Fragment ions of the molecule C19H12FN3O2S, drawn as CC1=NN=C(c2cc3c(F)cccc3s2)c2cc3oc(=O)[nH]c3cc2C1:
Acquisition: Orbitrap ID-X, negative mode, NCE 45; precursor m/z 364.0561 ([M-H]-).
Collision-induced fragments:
m/z (Th), rel_int, Ion
41.9981, 0.37, CNO-
151.0018, 0.06, C8H4FS-
187.0506, 0.04, C10H7N2O2-
199.0379, 0.06, C10H5N3O2-
279.0383, 0.04, C16H8FN2S-
320.0291, 0.04, C17H7FN3OS-
321.0367, 0.61, 
322.0204, 0.51, C17H7FN2O2S-
323.0283, 0.20, C17H8FN2O2S-
349.0309, 1.00, C18H8FN3O2S-
364.0547, 0.60, C19H11FN3O2S-
